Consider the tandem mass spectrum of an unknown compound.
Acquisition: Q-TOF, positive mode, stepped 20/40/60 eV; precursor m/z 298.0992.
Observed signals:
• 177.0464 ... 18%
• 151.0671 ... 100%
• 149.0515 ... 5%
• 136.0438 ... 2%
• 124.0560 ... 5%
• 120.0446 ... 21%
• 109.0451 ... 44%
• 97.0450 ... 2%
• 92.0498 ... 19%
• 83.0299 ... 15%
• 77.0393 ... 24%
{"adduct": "[M+H]+", "formula": "C16H12FN3O2", "groups": "amide, benzene ring, aryl fluoride", "name": "3-(3-fluoro-4-methylphenyl)-N-phenyl-1,2,4-oxadiazole-5-carboxamide", "smiles": "C(=O)(Nc1ccccc1)c1nc(-c2ccc(C)c(F)c2)no1"}
